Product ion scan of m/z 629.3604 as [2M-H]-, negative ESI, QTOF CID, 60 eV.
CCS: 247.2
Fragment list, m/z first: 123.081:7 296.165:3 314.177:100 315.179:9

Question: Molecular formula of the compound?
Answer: C19H25NO3
Question: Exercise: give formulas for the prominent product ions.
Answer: 314.177 C19H24NO3-; 296.165 C19H22NO2-; 123.081 C8H11O-
Question: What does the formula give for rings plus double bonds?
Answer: 8
Question: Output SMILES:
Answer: Cc1ccc2c(c1)C(NC(=O)CC1CCC(C(=O)O)CC1)CC2
